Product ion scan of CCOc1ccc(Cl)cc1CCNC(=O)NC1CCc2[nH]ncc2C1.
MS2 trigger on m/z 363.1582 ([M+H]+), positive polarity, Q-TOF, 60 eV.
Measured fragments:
[91.054,87](C7H7+) [94.065,22](C6H8N+) [119.049,28](C8H7O+) [120.057,54] [121.076,52](C7H9N2+) [154.019,20] [155.026,100](C8H8ClO+)
